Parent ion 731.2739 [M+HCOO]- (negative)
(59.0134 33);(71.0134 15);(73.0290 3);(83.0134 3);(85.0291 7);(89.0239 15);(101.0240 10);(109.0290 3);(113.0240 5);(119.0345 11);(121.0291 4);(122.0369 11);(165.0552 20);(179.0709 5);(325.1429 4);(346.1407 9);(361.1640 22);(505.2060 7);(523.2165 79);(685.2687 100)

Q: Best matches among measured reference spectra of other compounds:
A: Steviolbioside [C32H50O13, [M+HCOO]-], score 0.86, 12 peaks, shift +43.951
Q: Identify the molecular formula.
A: C32H46O16
Q: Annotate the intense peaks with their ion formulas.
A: 685.2687 C32H45O16-, 523.2165 C26H35O11-, 361.1640 C20H25O6-, 89.0239 C3H5O3-, 59.0134 C2H3O2-
Q: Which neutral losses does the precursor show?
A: CH2O2 (formic acid from the adduct) to 685.2687
Q: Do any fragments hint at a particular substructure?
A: 59.0134 = acetate or sugar cross-ring ion
Q: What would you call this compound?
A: Secoisolariciresinol diglucoside
Q: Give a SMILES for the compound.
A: COc1cc(CC(COC2OC(CO)C(O)C(O)C2O)C(COC2OC(CO)C(O)C(O)C2O)Cc2ccc(O)c(OC)c2)ccc1O
Q: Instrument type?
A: Orbitrap ID-X
Q: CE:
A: NCE 15/20/30/60 merged
